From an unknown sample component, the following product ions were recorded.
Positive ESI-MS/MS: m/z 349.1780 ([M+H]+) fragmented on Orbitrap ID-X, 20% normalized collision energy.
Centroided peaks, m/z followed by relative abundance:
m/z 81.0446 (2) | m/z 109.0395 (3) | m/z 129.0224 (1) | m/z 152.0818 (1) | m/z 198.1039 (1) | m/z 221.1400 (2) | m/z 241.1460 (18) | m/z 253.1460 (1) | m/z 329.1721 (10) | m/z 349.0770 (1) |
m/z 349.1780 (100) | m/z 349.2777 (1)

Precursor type [M+H]+; M(neutral) = 349.1780 - 1.0073 = 348.1707 Da.
Accurate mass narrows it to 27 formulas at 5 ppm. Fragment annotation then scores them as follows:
C16H21FN6O2 -0.8 ppm, 100%
C11H22ClFN10 +1.7 ppm, 99%
C13H22F2N6O3 -4.1 ppm, 100%
Fragment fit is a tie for C16H21FN6O2 and C13H22F2N6O3. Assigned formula C16H21FN6O2 (-0.8 ppm, RDBE 9).
Major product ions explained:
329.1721 C16H21N6O2+, loss of hydrogen fluoride (FH)
241.1460 C11H18FN4O+, loss of C5H4N2O
Assign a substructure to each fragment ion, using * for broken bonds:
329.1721 *c1c(C(C)C)nc(N2CCN(C(=O)Cn3cccn3)CC2)[nH]c1=O
241.1460 *N1CCN(c2nc(C(C)C)c(F)c(=O)[nH]2)CC1
Best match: 5-fluoro-6-(propan-2-yl)-2-{4-[2-(1H-pyrazol-1-yl)acetyl]piperazin-1-yl}-3,4-dihydropyrimidin-4-one (C16H21FN6O2), SMILES CC(C)c1nc(N2CCN(C(=O)Cn3cccn3)CC2)[nH]c(=O)c1F
